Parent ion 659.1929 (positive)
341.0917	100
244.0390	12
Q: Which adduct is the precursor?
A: [2M+Na]+
Q: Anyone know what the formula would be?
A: C16H15FN2O4
Q: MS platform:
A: Bruker timsTOF Pro 2
Q: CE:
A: stepped 20/40/60 eV
Q: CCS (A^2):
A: 230.5
